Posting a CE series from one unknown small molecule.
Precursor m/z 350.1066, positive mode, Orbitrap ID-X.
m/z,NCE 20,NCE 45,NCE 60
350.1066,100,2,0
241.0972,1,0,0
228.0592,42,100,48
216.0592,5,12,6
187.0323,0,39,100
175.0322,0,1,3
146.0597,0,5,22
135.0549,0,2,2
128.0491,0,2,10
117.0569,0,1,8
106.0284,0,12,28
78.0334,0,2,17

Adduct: [M+H]+
Fragments: 228.0592 C12H10N3S+; 216.0592 C11H10N3S+; 106.0284 C6H4NO+; 78.0334 C5H4N+
Formula: C18H15N5OS
Name: N-({2-METHYL-6-PHENYLIMIDAZO[2,1-B][1,3,4]THIADIAZOL-5-YL}METHYL)PYRIDINE-3-CARBOXAMIDE
Smiles: Cc1nn2c(CNC(=O)c3cccnc3)c(-c3ccccc3)nc2s1
